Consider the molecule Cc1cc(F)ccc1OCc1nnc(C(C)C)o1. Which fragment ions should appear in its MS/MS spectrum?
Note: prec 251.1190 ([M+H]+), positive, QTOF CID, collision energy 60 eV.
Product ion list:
m/z (Th)	norm. int.	annotation
126.078	19.4	C6H10N2O+
111.056	39.4
109.045	100.0	C7H6F+
91.055	29.8
84.068	54.3	C4H8N2+
83.061	22.5	C4H7N2+
83.029	50.4	C5H4F+
69.045	47.9	C3H5N2+
